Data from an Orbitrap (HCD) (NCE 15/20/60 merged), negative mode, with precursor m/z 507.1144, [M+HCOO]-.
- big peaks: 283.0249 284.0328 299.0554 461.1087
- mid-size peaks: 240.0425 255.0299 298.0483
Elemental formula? C22H22O11. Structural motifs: phenol; alcohol; methoxy; glycoside; benzene ring. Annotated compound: Tectoridin. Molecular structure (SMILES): COc1c(OC2OC(CO)C(O)C(O)C2O)cc2occ(-c3ccc(O)cc3)c(=O)c2c1O. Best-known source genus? Iris.
